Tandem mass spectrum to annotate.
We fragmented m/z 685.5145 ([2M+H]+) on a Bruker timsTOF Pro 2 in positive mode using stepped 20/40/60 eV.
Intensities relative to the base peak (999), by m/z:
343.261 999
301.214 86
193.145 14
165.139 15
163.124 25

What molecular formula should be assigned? C19H30N6
Proposed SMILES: CC(C)N(C)c1ccc(CN2CCn3c(nnc3C(C)(C)C)C2)cn1
